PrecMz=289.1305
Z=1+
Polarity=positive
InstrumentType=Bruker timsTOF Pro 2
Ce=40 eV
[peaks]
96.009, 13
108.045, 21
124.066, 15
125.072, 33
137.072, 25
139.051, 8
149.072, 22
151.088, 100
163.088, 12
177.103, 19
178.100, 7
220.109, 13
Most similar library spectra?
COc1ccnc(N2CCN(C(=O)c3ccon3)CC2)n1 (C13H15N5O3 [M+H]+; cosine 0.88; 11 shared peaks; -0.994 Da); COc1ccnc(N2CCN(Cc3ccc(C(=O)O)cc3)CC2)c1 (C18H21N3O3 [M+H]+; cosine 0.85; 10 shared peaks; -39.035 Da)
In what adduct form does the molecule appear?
[M+H]+
Formula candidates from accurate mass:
C14H16N4O3 (+3.4 ppm), C12H18F2N4S (+4.2 ppm), C8H18F2N4O5 (-4.5 ppm), C9H17ClN8O (+6.4 ppm); 29 CHNOPSFCl formulas within 10 ppm
Molecular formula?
C14H16N4O3
Main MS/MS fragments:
220.109 C11H14N3O2+; 177.103 C10H13N2O+; 151.088 C8H11N2O+; 149.072 C8H9N2O+; 137.072 C7H9N2O+; 125.072 C6H9N2O+; 124.066 C6H8N2O+; 108.045 C6H6NO+
Identify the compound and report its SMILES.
o1ccc(C(=O)N2CCN(c3cc(OC)ccn3)CC2)n1
